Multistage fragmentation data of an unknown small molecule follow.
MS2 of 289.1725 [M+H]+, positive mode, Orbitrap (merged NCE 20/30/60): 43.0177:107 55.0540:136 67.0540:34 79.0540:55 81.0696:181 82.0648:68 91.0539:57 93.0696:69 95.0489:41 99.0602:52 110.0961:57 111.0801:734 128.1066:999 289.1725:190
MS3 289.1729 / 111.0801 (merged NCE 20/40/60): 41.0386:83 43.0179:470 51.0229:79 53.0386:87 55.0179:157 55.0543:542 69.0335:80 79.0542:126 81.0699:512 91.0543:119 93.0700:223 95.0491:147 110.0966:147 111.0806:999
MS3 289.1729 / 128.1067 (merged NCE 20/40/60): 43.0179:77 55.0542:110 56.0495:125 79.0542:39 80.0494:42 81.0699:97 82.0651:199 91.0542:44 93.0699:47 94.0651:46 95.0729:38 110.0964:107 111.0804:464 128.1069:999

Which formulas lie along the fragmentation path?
C14H23F2N2O2+, minus C7H12F2N2O gives C7H11O+
C14H23F2N2O2+, minus C7H9F2NO gives C7H14NO+
Q: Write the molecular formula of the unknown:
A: C14H22F2N2O2
Q: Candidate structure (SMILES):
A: O=C(NC1CCC(F)(F)CC1)NC1CC12CCOCC2
